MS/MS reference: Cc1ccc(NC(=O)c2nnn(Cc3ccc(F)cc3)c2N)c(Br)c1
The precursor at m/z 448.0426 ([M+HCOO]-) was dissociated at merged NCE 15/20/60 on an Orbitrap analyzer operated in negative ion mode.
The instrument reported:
| m/z | rel. int. | ion |
|---|---|---|
| 402.0370 | 100 | C17H14BrFN5O- |
| 78.9182 | 51 | Br- |
| 191.0736 | 29 | C9H8FN4- |
| 65.9978 | 15 |  |
| 149.0515 | 12 |  |
| 189.0465 | 7 | C10H6FN2O- |
| 223.9711 | 6 |  |
| 44.9978 | 5 |  |
| 70.0404 | 3 |  |
| 163.0677 | 3 |  |
| 183.9756 | 3 | C7H7BrN- |
| 120.0247 | 3 |  |
